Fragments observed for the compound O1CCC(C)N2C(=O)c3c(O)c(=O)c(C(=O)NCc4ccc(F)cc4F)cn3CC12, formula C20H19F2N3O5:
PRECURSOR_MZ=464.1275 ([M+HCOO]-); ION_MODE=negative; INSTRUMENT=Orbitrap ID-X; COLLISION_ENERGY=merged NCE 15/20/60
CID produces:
small [up to 5%]: 110.024 [C5H4NO2-] 136.004 [C6H2NO3-] 149.035 [C7H5N2O2-] 277.043 [C13H7F2N2O3-] 279.058 [C13H9F2N2O3-] 305.038 [C14H7F2N2O4-]
medium [5 to 30%]: 176.022 177.030 [C8H5N2O3-] 346.064 [C16H10F2N3O4-]
large [over 30%]: 418.120
